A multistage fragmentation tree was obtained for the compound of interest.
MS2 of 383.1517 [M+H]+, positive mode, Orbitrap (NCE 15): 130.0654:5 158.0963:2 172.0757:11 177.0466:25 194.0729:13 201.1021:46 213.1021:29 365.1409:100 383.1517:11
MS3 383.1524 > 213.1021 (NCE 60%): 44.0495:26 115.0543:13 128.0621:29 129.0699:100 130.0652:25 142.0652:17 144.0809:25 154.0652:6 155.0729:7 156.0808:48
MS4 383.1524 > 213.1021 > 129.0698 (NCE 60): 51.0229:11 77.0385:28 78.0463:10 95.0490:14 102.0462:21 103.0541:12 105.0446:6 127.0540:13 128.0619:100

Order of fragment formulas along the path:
C22H24ClN2O2+ -(C9H11ClO)-> C13H13N2O+ -(C3H4N2O)-> C10H9+
- Neutral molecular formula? C22H23ClN2O2
- Output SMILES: O=C(CCc1c[nH]c2ccccc12)N1CCC(O)(c2ccc(Cl)cc2)CC1
- Name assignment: 1-[4-(4-chlorophenyl)-4-hydroxypiperidin-1-yl]-3-(1H-indol-3-yl)propan-1-one
